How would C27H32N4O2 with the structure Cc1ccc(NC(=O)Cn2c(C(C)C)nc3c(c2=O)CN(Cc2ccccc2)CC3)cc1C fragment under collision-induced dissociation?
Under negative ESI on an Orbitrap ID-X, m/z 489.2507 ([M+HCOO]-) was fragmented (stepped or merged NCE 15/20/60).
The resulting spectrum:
strong (>30%): 443.2458 [C27H31N4O2-] 322.1559 [C19H20N3O2-] 120.0813 [C8H10N-]
medium (5-30%): 307.1324 282.1610 [C17H20N3O-] 230.0930 [C12H12N3O2-] 203.0820 [C11H11N2O2-] 177.1026 [C10H13N2O-]
weak (<5%): 322.1235 44.9977
